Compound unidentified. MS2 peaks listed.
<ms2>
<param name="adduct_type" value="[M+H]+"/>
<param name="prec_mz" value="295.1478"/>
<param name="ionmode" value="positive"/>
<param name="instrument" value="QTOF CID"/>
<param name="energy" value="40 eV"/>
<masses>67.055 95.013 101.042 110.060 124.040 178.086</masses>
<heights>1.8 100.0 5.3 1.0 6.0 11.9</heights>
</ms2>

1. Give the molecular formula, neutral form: C15H22N2O2S
2. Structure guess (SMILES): c1cocc1C(=O)N1CCC(NC2CCSCC2)CC1
